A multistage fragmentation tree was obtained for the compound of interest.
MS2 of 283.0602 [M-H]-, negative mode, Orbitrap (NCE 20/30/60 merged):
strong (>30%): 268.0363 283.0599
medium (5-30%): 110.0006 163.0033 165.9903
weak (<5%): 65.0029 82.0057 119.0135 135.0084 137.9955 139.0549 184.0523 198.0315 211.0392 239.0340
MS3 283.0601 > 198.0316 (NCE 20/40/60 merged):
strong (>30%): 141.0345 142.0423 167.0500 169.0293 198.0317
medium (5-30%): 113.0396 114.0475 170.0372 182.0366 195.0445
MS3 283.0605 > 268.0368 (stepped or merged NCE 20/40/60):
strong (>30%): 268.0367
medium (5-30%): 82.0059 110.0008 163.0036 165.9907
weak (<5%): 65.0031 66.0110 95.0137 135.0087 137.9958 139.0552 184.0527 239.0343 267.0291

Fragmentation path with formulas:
C16H11O5- -(CH3)-> C15H8O5-
Question: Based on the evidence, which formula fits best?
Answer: C16H12O5
Question: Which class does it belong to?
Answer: Phenylpropanoids and polyketides > Flavonoids > O-methylated flavonoids
Question: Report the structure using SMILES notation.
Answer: COc1c(O)cc(O)c2c(=O)cc(-c3ccccc3)oc12
Question: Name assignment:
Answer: Wogonin
Question: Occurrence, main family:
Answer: Lamiaceae
